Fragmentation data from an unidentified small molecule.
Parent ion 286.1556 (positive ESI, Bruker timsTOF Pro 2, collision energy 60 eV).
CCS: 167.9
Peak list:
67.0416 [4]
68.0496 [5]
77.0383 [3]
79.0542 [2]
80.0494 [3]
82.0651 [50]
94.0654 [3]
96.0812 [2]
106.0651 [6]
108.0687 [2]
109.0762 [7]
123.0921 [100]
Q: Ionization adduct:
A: [M+H]+
Q: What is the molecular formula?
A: C16H19N3O2
Q: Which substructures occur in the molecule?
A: amide; benzene ring; pyrazole
Q: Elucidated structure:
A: Cc1nn(C)c(C)c1CC(=O)N1CCOc2ccccc21
